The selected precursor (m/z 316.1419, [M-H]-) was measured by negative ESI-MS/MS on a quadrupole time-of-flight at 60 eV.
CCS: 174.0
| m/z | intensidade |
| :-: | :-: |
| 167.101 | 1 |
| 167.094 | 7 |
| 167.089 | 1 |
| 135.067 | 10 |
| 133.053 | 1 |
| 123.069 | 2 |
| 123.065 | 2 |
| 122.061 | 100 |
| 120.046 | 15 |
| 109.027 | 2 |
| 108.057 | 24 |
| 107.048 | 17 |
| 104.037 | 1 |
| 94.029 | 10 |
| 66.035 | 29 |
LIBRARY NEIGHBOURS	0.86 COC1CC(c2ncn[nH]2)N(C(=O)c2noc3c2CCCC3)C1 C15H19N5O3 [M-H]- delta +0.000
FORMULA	C15H19N5O3
FRAGMENTS	167.094 C7H11N4O-; 135.067 C6H7N4-; 122.061 C7H8NO-; 120.046 C7H6NO-; 108.057 C5H6N3-; 107.048 C7H7O-; 94.029 C5H4NO-; 66.035 C4H4N-
GROUPS	amide; methoxy; pyrrolidine
SMILES	C(=O)(c1noc2c1CCCC2)N1CC(OC)C(c2c[nH]nn2)C1
